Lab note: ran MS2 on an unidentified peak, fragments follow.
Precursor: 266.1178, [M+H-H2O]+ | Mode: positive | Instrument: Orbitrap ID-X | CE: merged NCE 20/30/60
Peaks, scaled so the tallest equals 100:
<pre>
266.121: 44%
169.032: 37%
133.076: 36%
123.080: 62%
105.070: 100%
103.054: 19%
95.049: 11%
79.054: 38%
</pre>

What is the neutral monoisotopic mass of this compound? 283.1220. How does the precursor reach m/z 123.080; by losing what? C6H6FNO2. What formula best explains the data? C14H18FNO4. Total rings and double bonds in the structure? 6. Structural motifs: carboxylic acid, carbamate, benzene ring, aryl fluoride. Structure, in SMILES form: CC(C)(C)OC(=O)NC(CC(=O)O)c1ccc(F)cc1.
